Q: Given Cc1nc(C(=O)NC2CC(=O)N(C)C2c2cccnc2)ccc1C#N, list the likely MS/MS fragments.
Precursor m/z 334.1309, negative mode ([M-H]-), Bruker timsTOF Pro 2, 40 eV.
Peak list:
> 76.0191: 3 C5H2N-
> 92.0510: 2 C6H6N-
> 116.0496: 3 C8H6N-
> 117.0456: 100 C7H5N2-
> 121.0752: 3
> 131.0618: 18 C8H7N2-
> 133.0406: 71 C7H5N2O-
> 142.0413: 80 C8H4N3-
> 158.0484: 46
> 159.0564: 4 C9H7N2O-
> 160.0521: 9 C8H6N3O-
> 173.0593: 26
> 173.0722: 24 C10H9N2O-
> 184.0504: 7 C10H6N3O-
> 185.0598: 4
> 188.0835: 53 C10H10N3O-
> 216.0795: 3 C11H10N3O2-
> 234.1055: 6 C15H12N3-
> 236.0833: 3 C14H10N3O-
> 277.1073: 5 C16H13N4O-
CCS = 185.9
